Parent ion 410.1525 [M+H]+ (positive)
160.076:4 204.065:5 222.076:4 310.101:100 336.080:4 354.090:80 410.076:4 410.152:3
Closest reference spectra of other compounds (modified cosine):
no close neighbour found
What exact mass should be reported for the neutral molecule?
409.1460
Candidate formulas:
C16H26Cl2FN5O2 (+1.1 ppm), C14H19N9O6 (-1.5 ppm), C22H23N3O3S (-1.9 ppm), C22H20FN3O4 (+3.5 ppm), C22H21ClFN5 (-4.2 ppm); 74 CHNOPSFCl formulas within 5 ppm
Give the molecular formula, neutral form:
C22H23N3O3S
Can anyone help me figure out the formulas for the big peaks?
354.090 C18H16N3O3S+; 310.101 C17H16N3OS+; 204.065 C11H10NO3+
Loss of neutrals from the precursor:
C4H8 (butene) to 354.090; C5H8O2 (a Boc group, as isobutene + CO2) to 310.101
What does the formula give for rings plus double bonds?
13
Any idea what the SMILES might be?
CC(C)(C)OC(=O)N1CCc2cccc(C(=O)Nc3nc4ccccc4s3)c2C1
Instrument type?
Orbitrap ID-X
CE:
NCE 20%
